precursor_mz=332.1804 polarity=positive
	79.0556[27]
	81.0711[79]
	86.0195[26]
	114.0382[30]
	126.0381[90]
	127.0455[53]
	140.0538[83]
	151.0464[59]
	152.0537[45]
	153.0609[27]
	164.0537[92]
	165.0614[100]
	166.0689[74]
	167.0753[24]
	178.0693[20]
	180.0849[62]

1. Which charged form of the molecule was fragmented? [M+H]+
2. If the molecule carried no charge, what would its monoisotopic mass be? 331.1718
3. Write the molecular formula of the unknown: C18H25N3OS
4. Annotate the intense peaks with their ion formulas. 165.0614 C9H11NS+, 164.0537 C9H10NS+, 126.0381 C6H8NS+
5. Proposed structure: Cc1nc(C2CCCN(C(=O)C3(C#N)CCCCC3)C2)sc1C
6. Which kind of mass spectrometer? Bruker timsTOF Pro 2
7. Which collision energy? 60 eV
